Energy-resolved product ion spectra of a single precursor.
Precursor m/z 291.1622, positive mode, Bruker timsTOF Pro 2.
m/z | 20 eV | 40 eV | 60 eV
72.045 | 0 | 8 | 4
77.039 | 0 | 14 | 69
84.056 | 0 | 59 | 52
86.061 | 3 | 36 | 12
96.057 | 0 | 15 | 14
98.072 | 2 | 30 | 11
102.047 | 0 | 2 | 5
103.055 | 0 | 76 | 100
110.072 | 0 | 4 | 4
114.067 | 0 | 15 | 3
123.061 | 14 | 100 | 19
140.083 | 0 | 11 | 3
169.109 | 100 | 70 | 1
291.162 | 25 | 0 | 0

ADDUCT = [M+H]+
FRAGMENTS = 169.109 C7H13N4O+; 140.083 C6H10N3O+; 123.061 C8H8F+; 114.067 C4H8N3O+; 98.072 C4H8N3+; 86.061 C4H8NO+; 84.056 C3H6N3+; 77.039 C6H5+
FORMULA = C15H19FN4O
SMILES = CC(c1ccccc1F)N1CCOC(c2nncn2C)C1
